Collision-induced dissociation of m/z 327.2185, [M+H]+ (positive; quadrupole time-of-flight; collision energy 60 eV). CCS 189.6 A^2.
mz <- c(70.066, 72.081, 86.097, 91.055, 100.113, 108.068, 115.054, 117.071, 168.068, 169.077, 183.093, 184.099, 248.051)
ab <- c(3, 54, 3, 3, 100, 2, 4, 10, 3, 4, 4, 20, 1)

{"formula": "C19H26N4O", "smiles": "CCN(CC)CCn1cc(NC(=O)C2CCc3ccccc32)cn1"}
